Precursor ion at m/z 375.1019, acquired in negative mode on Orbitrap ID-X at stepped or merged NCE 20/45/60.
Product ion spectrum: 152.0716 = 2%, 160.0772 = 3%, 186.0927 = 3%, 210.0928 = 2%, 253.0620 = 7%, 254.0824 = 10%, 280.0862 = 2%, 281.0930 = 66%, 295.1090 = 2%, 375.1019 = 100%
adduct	[M-H]-
formula	C18H20N2O5S
precursor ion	C18H19N2O5S-
fragments	160.0772 C10H10NO-
groups	lactam; methoxy; aniline nitrogen; sulfonamide; benzene ring
smiles	COc1cc(NS(=O)(=O)c2ccc3c(c2)CCCC(=O)N3)cc(OC)c1
